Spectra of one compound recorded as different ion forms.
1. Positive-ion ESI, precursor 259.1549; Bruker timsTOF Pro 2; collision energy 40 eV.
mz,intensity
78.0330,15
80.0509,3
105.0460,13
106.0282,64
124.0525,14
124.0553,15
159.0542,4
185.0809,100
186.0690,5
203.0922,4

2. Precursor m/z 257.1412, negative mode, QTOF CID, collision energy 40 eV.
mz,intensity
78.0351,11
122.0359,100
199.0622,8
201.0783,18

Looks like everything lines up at 258.1476 from 259.1549 as [M+H]+, 258.1485 from 257.1412 as [M-H]- neutral.
{"formula": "C14H18N4O", "fragments": "from the [M-H]- precursor, 201.0783 C10H9N4O-; 199.0622 C10H7N4O-; 122.0359 C5H4N3O-; 78.0351 C5H4N-", "smiles": "Cc1cc(NC(=O)c2cccnc2)n(C(C)(C)C)n1"}
